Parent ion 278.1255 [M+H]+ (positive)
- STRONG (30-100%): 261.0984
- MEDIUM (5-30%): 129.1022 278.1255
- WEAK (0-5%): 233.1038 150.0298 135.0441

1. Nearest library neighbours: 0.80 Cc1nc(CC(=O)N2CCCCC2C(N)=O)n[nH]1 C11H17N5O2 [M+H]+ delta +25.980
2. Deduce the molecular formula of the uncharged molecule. C12H15N5O3
3. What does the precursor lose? H3N (ammonia) to 261.0984
4. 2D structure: CC1CN(C(=O)c2nccnc2C(N)=O)CC(=O)N1C
5. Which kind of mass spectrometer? Orbitrap ID-X
6. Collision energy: NCE 15
